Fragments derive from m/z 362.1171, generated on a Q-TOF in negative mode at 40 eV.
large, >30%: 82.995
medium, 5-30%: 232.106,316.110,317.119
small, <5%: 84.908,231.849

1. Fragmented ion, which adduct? [M+HCOO]-
2. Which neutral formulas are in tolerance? C13H23ClF3NS (-0.9 ppm), C16H19N3O2S (-2.8 ppm), C11H22F2NO5P (-4.6 ppm); 50 CHNOPSFCl formulas within 10 ppm
3. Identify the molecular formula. C16H19N3O2S
4. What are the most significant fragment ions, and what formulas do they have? 317.119 C16H19N3O2S-; 316.110 C16H18N3O2S-; 82.995 C4H3S-
5. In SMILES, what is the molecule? Cn1ccc(C(=O)N2CCC(NC(=O)c3ccsc3)CC2)c1
